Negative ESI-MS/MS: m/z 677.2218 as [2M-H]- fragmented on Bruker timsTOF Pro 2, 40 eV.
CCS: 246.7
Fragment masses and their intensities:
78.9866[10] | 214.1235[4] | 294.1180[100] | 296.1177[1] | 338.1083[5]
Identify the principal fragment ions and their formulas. 294.1180 C15H20NO3S-, 214.1235 C14H16NO-, 78.9866 CH3O2S-. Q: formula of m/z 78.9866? CH3O2S-. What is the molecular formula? C16H21NO5S. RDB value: 7. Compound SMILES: CS(=O)(=O)Cc1ccccc1CNC(=O)C1(C(=O)O)CCCC1.
